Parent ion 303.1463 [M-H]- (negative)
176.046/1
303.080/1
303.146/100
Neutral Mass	304.1535
Formula	C15H20N4O3
Smiles	CC1CCN(C(=O)C(=O)N2CCc3c(nc[nH]c3=O)C2)CC1
Instrument	Orbitrap ID-X
Collision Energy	NCE 20%
